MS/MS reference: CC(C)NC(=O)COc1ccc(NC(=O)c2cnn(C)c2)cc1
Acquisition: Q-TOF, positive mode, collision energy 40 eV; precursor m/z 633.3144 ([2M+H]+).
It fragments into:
Product m/z Height
=======================
230.093     5
275.115     23
317.162     100
